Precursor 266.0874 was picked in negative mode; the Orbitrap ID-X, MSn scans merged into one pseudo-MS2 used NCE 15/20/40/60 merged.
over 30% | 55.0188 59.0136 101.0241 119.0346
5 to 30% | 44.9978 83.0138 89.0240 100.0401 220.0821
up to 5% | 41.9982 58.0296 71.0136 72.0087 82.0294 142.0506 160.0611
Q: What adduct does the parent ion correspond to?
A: [M+HCOO]-
Q: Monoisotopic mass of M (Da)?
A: 221.0899
Q: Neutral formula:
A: C8H15NO6
Q: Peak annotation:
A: 119.0346 C4H7O4-; 101.0241 C4H5O3-; 89.0240 C3H5O3-; 59.0136 C2H3O2-; 55.0188 C3H3O-
Q: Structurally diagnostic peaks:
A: 59.0136 = acetate or sugar cross-ring ion, 41.9982 = cyanate
Q: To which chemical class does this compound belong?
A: Organic oxygen compounds > Organooxygen compounds > Carbohydrates and carbohydrate conjugates
Q: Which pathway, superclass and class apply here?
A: Carbohydrates / Aminosugars and aminoglycosides / Aminosugars
Q: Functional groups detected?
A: amide, alcohol
Q: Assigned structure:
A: CC(=O)NC1C(O)OC(CO)C(O)C1O
Q: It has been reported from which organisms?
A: Homo sapiens, Escherichia coli, Caenorhabditis elegans
